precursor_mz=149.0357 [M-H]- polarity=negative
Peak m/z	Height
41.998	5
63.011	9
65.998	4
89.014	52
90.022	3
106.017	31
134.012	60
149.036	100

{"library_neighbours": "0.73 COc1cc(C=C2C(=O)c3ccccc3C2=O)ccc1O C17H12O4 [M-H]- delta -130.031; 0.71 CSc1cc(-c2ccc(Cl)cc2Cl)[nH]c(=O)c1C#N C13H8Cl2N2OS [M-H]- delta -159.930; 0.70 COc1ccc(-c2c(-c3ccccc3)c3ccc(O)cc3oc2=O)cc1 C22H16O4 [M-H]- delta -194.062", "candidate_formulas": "C7H6N2O2 (+0.3 ppm)", "formula": "C7H6N2O2", "fragments": "134.012 C6H2N2O2-; 106.017 C5H2N2O-; 89.014 C5HN2-", "neutral_losses": "CH3 (a methyl radical) to 134.012", "diagnostic_ions": "41.998 = cyanate", "class": "Organoheterocyclic compounds / Pyridines and derivatives", "np_class": "Alkaloids > Nicotinic acid alkaloids", "smiles": "COc1cc[nH]c(=O)c1C#N", "name": "3-Pyridinecarbonitrile, 1,2-dihydro-4-methoxy-2-oxo-", "reported_from": "Ricinus communis", "instrument": "Orbitrap ID-X", "collision_energy": "merged NCE 20/45/60"}
